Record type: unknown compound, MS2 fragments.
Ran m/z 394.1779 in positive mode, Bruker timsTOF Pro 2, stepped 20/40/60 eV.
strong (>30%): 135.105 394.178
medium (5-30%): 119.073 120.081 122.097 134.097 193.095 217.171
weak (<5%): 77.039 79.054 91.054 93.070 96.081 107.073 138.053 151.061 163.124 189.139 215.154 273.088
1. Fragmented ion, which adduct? [M+H]+
2. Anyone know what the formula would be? C17H26F3N3O2S
3. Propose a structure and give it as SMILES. CC(C)c1cccc(CN2CCC(N(CC(F)(F)F)S(C)(=O)=O)CC2)n1
